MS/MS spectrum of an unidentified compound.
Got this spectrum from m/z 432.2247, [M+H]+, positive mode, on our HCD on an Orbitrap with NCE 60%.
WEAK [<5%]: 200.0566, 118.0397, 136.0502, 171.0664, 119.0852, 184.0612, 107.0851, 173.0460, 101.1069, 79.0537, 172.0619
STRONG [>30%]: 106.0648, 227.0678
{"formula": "C22H25N9O", "groups": "amide; tertiary amine; aniline nitrogen; benzene ring; piperazine; pyrazole; pyrimidine", "smiles": "C1CN(C)CCN1Cc1ccc(NC(=O)c2[nH]ncc2Nc2ncnc3[nH]ccc23)cc1"}
